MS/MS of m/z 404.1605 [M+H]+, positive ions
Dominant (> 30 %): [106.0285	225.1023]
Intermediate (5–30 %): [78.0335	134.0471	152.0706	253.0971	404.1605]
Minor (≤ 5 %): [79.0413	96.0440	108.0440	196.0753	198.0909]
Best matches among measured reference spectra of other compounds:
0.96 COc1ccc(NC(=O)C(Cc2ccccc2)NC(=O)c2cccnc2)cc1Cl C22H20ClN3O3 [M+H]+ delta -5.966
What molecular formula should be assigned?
C23H21N3O4
Substructures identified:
amide; benzene ring; pyridine
Which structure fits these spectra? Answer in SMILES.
C1COc2cc(NC(=O)C(Cc3ccccc3)NC(=O)c3cccnc3)ccc2O1
MS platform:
Orbitrap ID-X
CE:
stepped or merged NCE 20/30/60
